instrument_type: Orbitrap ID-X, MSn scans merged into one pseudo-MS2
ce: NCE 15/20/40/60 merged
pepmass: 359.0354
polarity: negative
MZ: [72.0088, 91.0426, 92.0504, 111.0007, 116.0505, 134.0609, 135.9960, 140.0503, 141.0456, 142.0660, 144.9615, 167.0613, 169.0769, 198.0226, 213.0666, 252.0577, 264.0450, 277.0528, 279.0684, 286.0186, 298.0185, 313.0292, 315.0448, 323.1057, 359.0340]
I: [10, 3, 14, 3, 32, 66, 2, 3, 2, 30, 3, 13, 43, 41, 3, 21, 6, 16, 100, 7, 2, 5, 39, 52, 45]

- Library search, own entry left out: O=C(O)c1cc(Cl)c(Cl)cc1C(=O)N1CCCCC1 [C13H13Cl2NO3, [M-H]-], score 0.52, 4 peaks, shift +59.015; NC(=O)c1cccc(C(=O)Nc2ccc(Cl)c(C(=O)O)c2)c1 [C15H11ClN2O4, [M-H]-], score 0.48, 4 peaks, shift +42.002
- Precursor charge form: [M-H]-
- Which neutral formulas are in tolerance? C18H14Cl2N2O2 (-1.5 ppm), C15H17ClO6S (-2.1 ppm), C12H8F4N6OS (+2.9 ppm), C16H12N2O6S (+3.0 ppm), C9H7ClF2N10O2 (+4.6 ppm); 80 CHNOPSFCl formulas within 5 ppm
- Top-ranked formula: C18H14Cl2N2O2
- What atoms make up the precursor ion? C18H13Cl2N2O2-
- Which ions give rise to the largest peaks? 315.0448 C17H13Cl2N2-; 279.0684 C17H12ClN2-; 169.0769 C11H9N2-; 142.0660 C10H8N-; 116.0505 C8H6N-
- What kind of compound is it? Alkaloids and derivatives / Harmala alkaloids
- Write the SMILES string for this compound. O=C(O)C1Cc2c([nH]c3ccccc23)C(c2ccc(Cl)cc2Cl)N1
- Compound: GNF-Pf-4188
